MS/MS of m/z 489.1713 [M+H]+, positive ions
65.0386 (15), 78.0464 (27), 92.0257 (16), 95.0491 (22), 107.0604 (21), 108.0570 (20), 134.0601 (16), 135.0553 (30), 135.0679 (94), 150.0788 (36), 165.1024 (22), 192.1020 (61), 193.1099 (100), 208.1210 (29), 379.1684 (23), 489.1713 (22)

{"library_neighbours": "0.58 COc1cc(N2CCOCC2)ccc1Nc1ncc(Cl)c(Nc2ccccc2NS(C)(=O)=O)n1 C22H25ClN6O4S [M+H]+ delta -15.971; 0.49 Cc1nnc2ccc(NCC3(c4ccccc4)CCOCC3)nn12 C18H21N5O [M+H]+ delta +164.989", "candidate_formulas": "C22H25FN6O4S (-0.4 ppm), C11H25ClF4N10O5 (+1.3 ppm), C16H27ClF6N4O4 (+3.1 ppm); 182 CHNOPSFCl formulas within 5 ppm", "formula": "C22H25FN6O4S", "smiles": "COc1cc(N2CCOCC2)ccc1Nc1ncc(F)c(Nc2ccccc2NS(C)(=O)=O)n1", "instrument": "Orbitrap ID-X, MSn scans merged into one pseudo-MS2", "collision_energy": "merged NCE 20/40/45/60"}
